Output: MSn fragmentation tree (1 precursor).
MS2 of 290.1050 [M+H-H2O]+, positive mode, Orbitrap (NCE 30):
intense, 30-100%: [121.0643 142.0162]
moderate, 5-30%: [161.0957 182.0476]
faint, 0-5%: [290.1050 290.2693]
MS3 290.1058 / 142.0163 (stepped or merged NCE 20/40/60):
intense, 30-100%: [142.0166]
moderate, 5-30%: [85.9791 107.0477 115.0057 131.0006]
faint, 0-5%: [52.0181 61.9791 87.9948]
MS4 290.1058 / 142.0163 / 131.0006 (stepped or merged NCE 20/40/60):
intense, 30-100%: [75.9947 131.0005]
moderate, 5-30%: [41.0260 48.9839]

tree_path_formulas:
C15H17ClN3O+, minus C10H12O gives C5H5ClN3+
- Best-fit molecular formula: C15H18ClN3O2
- Molecular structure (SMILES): c1nc(NCC(C)(O)Cc2ccc(OC)cc2)ncc1Cl
- Title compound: 1-[(5-Chloropyrimidin-2-yl)amino]-3-(4-methoxyphenyl)-2-methylpropan-2-ol
